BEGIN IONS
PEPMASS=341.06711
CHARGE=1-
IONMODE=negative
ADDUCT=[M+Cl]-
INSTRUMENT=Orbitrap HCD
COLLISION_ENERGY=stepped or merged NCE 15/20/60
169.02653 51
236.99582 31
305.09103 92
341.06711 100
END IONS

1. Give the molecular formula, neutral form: C16H13F3N2O
2. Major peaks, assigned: 305.09103 C16H12F3N2O-, 169.02653 C9H4F3-
3. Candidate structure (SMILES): N#CC1(CC(=O)NCC#Cc2ccc(C(F)(F)F)cc2)CC1
